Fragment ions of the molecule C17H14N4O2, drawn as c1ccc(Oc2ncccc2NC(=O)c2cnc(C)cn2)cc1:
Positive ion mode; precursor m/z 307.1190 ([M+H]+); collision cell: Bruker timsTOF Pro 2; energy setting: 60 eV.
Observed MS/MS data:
m/e, Intensity
66.034, 42
77.038, 29
93.045, 100
115.055, 46
128.049, 14
130.065, 20
137.036, 10
157.077, 24
